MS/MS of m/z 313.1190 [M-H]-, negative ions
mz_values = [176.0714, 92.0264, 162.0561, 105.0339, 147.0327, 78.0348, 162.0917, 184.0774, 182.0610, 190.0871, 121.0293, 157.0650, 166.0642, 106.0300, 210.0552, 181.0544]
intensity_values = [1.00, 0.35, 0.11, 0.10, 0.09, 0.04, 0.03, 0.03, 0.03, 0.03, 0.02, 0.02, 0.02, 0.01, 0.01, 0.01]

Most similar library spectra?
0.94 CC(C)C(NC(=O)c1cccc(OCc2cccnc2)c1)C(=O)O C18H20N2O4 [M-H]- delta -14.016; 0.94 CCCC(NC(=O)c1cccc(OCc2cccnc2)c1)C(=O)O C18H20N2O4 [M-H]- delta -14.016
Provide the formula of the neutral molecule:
C17H18N2O4
So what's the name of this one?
2-({3-[(pyridin-3-yl)methoxy]phenyl}formamido)butanoic acid
What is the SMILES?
c1(COc2cccc(C(=O)NC(CC)C(=O)O)c2)cccnc1
Instrument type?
Bruker timsTOF Pro 2
Collision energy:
40 eV
Collision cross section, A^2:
185.3
